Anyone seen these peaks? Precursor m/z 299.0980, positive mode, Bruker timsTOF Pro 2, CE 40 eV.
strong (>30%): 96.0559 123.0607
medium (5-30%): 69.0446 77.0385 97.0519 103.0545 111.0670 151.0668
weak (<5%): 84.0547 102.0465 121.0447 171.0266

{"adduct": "[M+H]+", "diagnostic_ions": "77.0385 = phenyl", "formula": "C12H15FN4O2S", "name": "4-fluoro-3,5-dimethyl-N-[(1-methyl-1H-1,2,4-triazol-3-yl)methyl]benzene-1-sulfonamide", "smiles": "Cc1cc(S(=O)(=O)NCc2ncn(C)n2)cc(C)c1F"}
